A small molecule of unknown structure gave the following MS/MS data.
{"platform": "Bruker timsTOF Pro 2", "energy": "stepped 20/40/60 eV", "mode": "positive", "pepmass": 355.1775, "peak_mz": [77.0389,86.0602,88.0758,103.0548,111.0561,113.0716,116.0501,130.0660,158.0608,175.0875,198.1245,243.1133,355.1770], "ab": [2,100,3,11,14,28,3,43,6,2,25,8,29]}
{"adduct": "[M+H]+", "formula": "C19H22N4O3", "groups": "amide, nitrile, benzene ring, morpholine", "smiles": "CC(C)c1nnc(C2COCCN2C(=O)CCc2ccc(C#N)cc2)o1"}
